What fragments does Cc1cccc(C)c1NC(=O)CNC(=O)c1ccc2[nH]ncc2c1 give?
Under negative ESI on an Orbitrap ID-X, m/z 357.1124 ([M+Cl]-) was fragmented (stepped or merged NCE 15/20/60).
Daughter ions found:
# above 30% of base peak
321.136
# 5-30%
117.045 177.103 120.081 159.092 156.056
# below 5%
172.051 357.113 74.024
